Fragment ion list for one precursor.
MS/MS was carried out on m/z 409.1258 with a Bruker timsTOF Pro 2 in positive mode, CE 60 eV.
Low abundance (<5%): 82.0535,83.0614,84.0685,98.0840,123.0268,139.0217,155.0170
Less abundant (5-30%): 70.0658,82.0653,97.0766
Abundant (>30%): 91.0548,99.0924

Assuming [M+H]+, what neutral mass results? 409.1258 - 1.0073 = 408.1185 Da.
Candidates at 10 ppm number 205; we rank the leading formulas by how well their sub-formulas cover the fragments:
C15H12F4N10 +0.7 ppm, 100%
C12H21F5N6S2 -1.0 ppm, 100%
C11H17F5N6O5 +1.1 ppm, 100%
C20H20N6S2 -1.4 ppm, 100%
C19H24N2O4S2 +1.9 ppm, 100%
Although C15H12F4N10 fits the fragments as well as C19H24N2O4S2 does, the formula is C19H24N2O4S2 (+1.9 ppm, RDBE 9).
Taking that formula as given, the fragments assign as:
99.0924 C5H11N2+, loss of C14H14O4S2
97.0766 C5H9N2+, loss of C14H16O4S2
91.0548 C7H7+, loss of C12H18N2O4S2
82.0653 C5H8N+, loss of C14H17NO4S2
70.0658 C4H8N+, loss of C15H17NO4S2
The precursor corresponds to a C19H24N2O4S2 species with structure Cc1ccc(S(=O)(=O)N2CCN(S(=O)(=O)c3ccc(C)cc3)C(C)C2)cc1.
